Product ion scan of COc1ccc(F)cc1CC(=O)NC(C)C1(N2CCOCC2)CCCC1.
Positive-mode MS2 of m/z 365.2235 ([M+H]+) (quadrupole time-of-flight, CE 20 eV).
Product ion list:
(88.0766 : 6)  (112.1127 : 19)  (139.0561 : 5)  (167.0511 : 3)  (184.0777 : 11)  (278.1557 : 100)  (365.2242 : 78).
CCS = 182.0
